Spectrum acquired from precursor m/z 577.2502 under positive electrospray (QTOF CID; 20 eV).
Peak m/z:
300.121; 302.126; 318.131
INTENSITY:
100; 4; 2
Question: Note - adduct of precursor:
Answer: [2M+Na]+
Question: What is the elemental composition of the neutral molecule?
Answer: C15H19NO4
